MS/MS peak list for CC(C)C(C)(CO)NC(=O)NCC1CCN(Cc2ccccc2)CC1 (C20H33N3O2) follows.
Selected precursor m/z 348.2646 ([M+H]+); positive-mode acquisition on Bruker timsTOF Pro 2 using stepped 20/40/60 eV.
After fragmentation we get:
# major
91.0548 [C7H7+]	188.1442 [C13H18N+]	231.1502 [C14H19N2O+]	348.2647 [C20H34N3O2+]
# moderate
205.1709 [C13H21N2+]
